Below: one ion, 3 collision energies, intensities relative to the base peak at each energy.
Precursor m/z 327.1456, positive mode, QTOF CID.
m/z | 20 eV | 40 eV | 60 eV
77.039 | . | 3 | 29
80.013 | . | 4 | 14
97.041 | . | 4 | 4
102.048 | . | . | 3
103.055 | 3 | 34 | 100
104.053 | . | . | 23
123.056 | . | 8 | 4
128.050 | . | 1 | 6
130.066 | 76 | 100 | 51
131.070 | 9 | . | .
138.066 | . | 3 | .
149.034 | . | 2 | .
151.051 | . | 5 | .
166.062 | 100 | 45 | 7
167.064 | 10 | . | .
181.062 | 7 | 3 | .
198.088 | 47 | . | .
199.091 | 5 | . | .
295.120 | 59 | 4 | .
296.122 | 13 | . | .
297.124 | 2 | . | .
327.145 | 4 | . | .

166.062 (C7H8N3O2+) is most intense at low collision energy but is overtaken by 103.055 (C8H7+) at high collision energy.
Adduct	[M+H]+
Formula	C17H18N4O3
Smiles	COCCn1nc(C(=O)NC(C)c2ccc(C#N)cc2)ccc1=O
Name	N-[1-(4-cyanophenyl)ethyl]-1-(2-methoxyethyl)-6-oxo-1,6-dihydropyridazine-3-carboxamide
